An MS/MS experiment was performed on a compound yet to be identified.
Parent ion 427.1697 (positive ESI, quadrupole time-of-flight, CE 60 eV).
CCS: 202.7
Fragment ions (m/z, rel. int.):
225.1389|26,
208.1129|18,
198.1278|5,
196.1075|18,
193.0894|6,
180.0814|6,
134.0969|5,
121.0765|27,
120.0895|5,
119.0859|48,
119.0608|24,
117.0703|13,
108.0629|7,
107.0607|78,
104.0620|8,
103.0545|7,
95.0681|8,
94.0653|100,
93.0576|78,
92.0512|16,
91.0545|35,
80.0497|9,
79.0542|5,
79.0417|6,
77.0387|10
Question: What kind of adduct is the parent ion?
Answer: [M+H]+
Question: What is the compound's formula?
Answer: C23H26N2O4S
Question: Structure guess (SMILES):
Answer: CCc1ccc(CN(Cc2cccnc2)S(=O)(=O)c2cc(OC)ccc2OC)cc1
Question: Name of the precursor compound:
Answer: N-[(4-ethylphenyl)methyl]-2,5-dimethoxy-N-[(pyridin-3-yl)methyl]benzene-1-sulfonamide
